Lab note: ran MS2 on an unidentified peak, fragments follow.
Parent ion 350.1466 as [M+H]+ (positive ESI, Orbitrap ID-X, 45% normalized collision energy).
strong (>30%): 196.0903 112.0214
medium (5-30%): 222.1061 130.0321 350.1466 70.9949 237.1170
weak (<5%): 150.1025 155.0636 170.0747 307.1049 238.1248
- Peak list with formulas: 222.1061 C11H16N3S+; 196.0903 C9H14N3S+; 112.0214 C5H6NS+
- Write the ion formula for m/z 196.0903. C9H14N3S+
- Going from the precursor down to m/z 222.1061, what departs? C5H8N2S
- Anyone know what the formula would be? C16H23N5S2
- Predicted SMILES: CCc1cc(N2CCN(Cc3csc(C)n3)CC2)nc(SC)n1
